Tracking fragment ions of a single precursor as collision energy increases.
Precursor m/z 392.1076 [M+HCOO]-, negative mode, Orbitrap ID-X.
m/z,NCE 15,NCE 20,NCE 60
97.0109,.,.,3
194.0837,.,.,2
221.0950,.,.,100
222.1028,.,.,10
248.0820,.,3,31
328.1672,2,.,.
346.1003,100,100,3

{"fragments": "346.1003 C20H16N3OS-, 248.0820 C15H10N3O-", "formula": "C20H17N3OS", "smiles": "Cc1ccc2nc(-c3ccc(NC(=O)Cc4cccs4)cc3)[nH]c2c1"}
